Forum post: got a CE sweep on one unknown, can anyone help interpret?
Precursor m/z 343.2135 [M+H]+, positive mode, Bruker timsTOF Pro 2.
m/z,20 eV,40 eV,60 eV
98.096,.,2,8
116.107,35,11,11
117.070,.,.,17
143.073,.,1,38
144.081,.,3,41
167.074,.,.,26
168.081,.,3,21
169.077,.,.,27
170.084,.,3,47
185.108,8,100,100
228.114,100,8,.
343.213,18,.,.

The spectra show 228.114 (C13H14N3O+) as the strongest signal at low energy, with 185.108 (C12H13N2+) taking its place at high energy.
- Molecular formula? C19H26N4O2
- Structure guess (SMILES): c1cccc(-n2nc(C)cc2C)c1CNC(=O)N1CCCC(CO)C1
